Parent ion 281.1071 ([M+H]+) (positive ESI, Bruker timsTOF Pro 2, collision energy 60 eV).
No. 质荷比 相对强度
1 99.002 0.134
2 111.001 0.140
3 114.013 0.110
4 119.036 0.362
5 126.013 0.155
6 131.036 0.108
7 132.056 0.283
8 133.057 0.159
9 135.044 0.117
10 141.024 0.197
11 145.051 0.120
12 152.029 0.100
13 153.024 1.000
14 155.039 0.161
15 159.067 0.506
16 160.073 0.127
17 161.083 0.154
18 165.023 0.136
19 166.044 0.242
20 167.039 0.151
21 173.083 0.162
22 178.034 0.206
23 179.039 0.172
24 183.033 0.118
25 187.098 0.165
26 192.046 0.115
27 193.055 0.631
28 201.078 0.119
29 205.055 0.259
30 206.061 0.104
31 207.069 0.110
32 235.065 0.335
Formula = C12H16N4O2S
Smiles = CC1(O)CCCN(c2ncnc3c2NC(=O)CS3)C1
Name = 4-(3-hydroxy-3-methylpiperidin-1-yl)-5H,6H,7H-pyrimido[4,5-b][1,4]thiazin-6-one
